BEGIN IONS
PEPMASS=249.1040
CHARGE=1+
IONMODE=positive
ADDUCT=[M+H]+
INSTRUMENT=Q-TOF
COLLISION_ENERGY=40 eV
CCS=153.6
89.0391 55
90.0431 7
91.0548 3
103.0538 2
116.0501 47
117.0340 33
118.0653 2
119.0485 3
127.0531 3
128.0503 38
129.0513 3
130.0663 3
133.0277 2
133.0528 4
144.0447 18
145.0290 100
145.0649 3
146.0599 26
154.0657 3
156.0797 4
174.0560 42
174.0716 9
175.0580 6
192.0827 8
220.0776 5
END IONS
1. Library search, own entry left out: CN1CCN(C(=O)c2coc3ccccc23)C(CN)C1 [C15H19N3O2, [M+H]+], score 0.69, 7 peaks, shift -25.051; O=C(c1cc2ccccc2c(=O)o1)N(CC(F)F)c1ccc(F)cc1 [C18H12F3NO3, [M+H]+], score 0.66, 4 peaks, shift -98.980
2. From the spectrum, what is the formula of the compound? C13H13FN2O2
3. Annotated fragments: 174.0560 C10H8NO2+; 146.0599 C9H8NO+; 145.0290 C9H5O2+; 144.0447 C9H6NO+; 128.0503 C6H7FNO+; 117.0340 C8H5O+; 116.0501 C5H7FNO+; 89.0391 C7H5+
4. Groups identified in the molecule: amide; lactam; benzene ring
5. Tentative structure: O=C1NCC(C(=O)N2CC(F)C2)c2ccccc21
